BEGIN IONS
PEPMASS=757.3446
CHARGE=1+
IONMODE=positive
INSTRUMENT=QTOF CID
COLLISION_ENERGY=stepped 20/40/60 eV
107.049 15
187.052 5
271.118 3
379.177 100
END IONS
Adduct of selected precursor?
[2M+H]+
Formula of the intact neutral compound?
C21H22N4O3
Give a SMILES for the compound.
C(c1cccc(O)c1)N1CCN(C(=O)c2cccc(-c3nnc(C)o3)c2)CC1
